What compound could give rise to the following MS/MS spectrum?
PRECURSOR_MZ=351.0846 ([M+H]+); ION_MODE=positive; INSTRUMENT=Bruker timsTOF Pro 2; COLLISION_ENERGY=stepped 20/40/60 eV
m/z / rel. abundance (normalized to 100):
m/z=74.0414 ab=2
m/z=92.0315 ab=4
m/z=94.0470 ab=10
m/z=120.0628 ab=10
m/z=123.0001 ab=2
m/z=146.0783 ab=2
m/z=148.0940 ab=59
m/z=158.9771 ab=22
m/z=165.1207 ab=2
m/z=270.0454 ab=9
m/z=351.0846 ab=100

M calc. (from [M+H]+): 351.0846 - 1.0073 = 350.0773 Da
Formula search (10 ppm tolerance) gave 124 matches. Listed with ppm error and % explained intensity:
C9H16F2N2O10 +0.1 ppm, 100%
C10H20F2N2O5S2 -2.4 ppm, 100%
C15H18Cl2F2N2O +2.6 ppm, 100%
The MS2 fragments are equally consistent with C15H18Cl2F2N2O and with C9H16F2N2O10; C15H18Cl2F2N2O is the formula (+2.6 ppm, RDBE 6).
Assign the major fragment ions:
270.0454 C13H14Cl2NO+, loss of C2H5F2N
148.0940 C7H12F2N+, loss of C8H7Cl2NO
120.0628 C5H8F2N+, loss of C10H11Cl2NO
94.0470 C3H6F2N+, loss of C12H13Cl2NO
92.0315 C3H4F2N+, loss of C12H15Cl2NO
Result: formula C15H18Cl2F2N2O, SMILES FC(F)CN1CCC(NC(=O)Cc2ccc(Cl)c(Cl)c2)CC1
